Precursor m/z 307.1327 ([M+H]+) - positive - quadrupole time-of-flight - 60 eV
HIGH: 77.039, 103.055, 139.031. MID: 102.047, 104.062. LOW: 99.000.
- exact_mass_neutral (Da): 306.1247
- Give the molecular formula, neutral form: C15H19ClN4O
- Ion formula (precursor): C15H20ClN4O+
- Annotate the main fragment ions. 139.031 C8H8Cl+; 103.055 C8H7+; 77.039 C6H5+
- Which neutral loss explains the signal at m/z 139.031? C7H12N4O
- Annotated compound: 1-[(4-chloro-3-methylphenyl)methyl]-3-[(1H-1,2,3-triazol-1-yl)methyl]pyrrolidin-3-ol
- Canonical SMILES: Cc1cc(CN2CCC(O)(Cn3ccnn3)C2)ccc1Cl
